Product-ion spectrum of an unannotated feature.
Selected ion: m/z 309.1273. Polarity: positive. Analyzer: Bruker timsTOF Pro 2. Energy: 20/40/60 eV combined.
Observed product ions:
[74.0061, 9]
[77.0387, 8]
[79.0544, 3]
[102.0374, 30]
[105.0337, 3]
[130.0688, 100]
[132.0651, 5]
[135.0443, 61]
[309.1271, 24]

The [M+H]+ assignment implies a neutral mass of 309.1273 - 1.0073 = 308.1200 Da.
For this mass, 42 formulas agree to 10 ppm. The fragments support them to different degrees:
C8H20N8OS2 -0.4 ppm, 68%
C15H20N2O3S +1.8 ppm, 98%
C13H22F2N2S2 +2.5 ppm, 68%
C9H21N6O2PS +5.2 ppm, 98%
C8H17FN8O2S +6.8 ppm, 98%
Tied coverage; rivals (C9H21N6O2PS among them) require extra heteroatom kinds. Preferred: C15H20N2O3S, +1.8 ppm, RDBE 7.
Annotated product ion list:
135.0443 C8H7O2+, loss of C7H14N2OS; methylenedioxybenzyl or methoxybenzoyl
130.0688 C6H12NS+, loss of C9H9NO3
105.0337 C7H5O+, loss of C8H16N2O2S
102.0374 C4H8NS+, loss of C11H13NO3
77.0387 C6H5+, loss of C9H16N2O3S; phenyl
74.0061 C2H4NS+, loss of C13H17NO3
Annotated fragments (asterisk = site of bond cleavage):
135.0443 *Cc1ccc2c(c1)OCO2
130.0688 *C(C)N1CCSCC1
102.0374 *N1CCSCC1
The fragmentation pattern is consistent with CC(C(=O)NCc1ccc2c(c1)OCO2)N1CCSCC1, formula C15H20N2O3S.
The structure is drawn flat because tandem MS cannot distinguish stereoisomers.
